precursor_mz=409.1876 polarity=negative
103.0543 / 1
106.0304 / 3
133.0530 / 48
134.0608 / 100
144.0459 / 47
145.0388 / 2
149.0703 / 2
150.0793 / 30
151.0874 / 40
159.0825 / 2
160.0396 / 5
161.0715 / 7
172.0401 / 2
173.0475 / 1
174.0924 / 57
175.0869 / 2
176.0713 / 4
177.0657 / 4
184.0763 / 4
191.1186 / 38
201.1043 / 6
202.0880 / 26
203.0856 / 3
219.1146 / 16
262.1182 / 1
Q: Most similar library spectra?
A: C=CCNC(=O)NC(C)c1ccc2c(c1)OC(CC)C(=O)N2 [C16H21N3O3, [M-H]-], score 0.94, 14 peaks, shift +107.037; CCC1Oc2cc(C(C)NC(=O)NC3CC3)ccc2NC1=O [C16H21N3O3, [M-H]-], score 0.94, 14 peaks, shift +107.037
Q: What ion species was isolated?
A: [M-H]-
Q: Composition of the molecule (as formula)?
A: C22H26N4O4
Q: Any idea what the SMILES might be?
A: O=C1Nc2ccc(C(C)NC(=O)NCc3ccc(CC(N)=O)cc3)cc2OC1CC
Q: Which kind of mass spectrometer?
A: Bruker timsTOF Pro 2
Q: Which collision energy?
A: 60 eV
Q: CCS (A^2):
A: 194.7
